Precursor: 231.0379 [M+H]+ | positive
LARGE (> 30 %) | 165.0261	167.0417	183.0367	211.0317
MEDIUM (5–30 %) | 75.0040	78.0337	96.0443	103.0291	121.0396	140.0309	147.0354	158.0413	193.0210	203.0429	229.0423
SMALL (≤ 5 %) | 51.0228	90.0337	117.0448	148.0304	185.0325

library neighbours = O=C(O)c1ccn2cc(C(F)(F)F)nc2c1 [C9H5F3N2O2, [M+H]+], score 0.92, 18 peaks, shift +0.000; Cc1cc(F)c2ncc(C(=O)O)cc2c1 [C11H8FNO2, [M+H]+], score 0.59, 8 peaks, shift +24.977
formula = C9H5F3N2O2
fragments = 211.0317 C9H5F2N2O2+, 203.0429 C8H6F3N2O+, 183.0367 C8H5F2N2O+, 167.0417 C8H5F2N2+, 165.0261 C8H3F2N2+
smiles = O=C(O)c1ccc2nc(C(F)(F)F)cn2c1
instrument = Orbitrap ID-X
collision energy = 60% (normalized)
